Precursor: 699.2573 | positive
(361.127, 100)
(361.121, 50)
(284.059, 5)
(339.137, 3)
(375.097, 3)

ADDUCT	[2M+Na]+
FORMULA	C16H17F3N4O
INSTRUMENT	Bruker timsTOF Pro 2
COLLISION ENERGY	20 eV
